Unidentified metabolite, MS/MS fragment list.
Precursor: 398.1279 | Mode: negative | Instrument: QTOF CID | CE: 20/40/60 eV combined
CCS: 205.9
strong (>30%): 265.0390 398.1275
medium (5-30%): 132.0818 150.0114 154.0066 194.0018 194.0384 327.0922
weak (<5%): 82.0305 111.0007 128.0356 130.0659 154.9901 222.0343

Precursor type [M-H]-; M(neutral) = 398.1279 + 1.0073 = 399.1352 Da.
Taking C21H22ClN3O3 from the 136 candidates at 10 ppm (+0.5 ppm error, RDBE 12).
Top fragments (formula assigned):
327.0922 C18H16ClN2O2-, loss of C3H5NO
265.0390 C12H10ClN2O3-, loss of C9H11N
194.0018 C9H5ClNO2-, loss of C12H16N2O
154.0066 C7H5ClNO-, loss of C14H16N2O2
132.0818 C9H10N-, loss of C12H11ClN2O3
Structural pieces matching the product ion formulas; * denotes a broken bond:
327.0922 *C(NC(=O)c1ccc(Cl)cc1)C(=O)Nc1ccc2c(c1)CCC2
265.0390 *C(=O)C(CCC(N)=O)NC(=O)c1ccc(Cl)cc1
194.0018 *C(=O)C(*)NC(=O)c1ccc(Cl)cc1
154.0066 *NC(=O)c1ccc(Cl)cc1
We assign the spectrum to 2-[(4-chlorophenyl)formamido]-N-(2,3-dihydro-1H-inden-5-yl)pentanediamide, formula C21H22ClN3O3, SMILES NC(=O)CCC(NC(=O)c1ccc(Cl)cc1)C(=O)Nc1ccc2c(c1)CCC2.
